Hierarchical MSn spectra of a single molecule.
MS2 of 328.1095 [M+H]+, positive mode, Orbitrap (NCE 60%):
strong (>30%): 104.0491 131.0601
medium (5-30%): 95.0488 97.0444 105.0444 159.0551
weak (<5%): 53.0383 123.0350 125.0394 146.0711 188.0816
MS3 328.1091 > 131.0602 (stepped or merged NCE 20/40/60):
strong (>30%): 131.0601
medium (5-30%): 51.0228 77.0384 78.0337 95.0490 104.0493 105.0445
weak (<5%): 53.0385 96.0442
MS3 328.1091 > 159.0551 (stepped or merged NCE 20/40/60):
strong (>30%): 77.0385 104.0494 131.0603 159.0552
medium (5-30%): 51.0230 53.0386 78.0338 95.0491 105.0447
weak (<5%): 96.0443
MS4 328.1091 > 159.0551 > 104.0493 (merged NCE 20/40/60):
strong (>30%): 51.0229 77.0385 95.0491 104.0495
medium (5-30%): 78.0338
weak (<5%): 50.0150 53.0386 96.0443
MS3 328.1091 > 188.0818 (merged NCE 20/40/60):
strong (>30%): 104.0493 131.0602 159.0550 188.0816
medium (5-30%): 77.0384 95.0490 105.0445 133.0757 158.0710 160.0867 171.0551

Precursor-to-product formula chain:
C17H15FN3O3+ -(C9H8FNO3)-> C8H7N2+
C17H15FN3O3+ -(C8H8FNO2)-> C9H7N2O+ -(C2HNO)-> C7H6N+
C17H15FN3O3+ -(C7H5FO2)-> C10H10N3O+
1. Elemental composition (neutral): C17H14FN3O3
2. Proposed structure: O(CC(=O)NCc1nccnc1-c1ccco1)c1ccc(F)cc1
